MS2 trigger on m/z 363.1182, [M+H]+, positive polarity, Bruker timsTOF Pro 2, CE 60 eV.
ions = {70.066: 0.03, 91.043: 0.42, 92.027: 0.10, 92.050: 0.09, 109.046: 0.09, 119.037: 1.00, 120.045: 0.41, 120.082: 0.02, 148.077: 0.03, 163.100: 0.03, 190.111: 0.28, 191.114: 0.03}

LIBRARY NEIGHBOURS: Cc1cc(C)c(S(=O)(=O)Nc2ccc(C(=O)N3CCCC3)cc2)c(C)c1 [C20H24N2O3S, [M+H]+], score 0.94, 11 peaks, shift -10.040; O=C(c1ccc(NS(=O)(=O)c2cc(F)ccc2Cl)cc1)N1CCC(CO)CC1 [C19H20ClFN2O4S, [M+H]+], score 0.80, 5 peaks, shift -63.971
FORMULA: C18H19FN2O3S
FRAGMENTS: 109.046 C7H6F+
GROUPS: amide; aniline nitrogen; sulfonamide; benzene ring; pyrrolidine; aryl fluoride
SMILES: c1cc(C(=O)N2CCCC2)ccc1NS(=O)(=O)c1cc(F)ccc1C
